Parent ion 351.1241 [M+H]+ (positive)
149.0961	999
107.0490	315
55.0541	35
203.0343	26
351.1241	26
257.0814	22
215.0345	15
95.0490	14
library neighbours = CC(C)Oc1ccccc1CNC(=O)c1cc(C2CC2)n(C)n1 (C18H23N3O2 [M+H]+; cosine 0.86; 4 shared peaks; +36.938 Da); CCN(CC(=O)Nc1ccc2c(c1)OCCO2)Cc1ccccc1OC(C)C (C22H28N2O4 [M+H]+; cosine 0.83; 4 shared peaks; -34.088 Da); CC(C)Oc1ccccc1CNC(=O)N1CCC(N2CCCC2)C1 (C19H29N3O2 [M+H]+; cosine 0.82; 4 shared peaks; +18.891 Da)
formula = C21H18O5
rdbe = 13
class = Phenylpropanoids and polyketides > Coumarins and derivatives > Furanocoumarins
groups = benzene ring; furan
smiles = O=c1ccc2c(OCCCCOc3ccccc3)c3ccoc3cc2o1
name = 5-(4-Phenoxybutoxy)psoralen
instrument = Orbitrap ID-X
collision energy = NCE 20
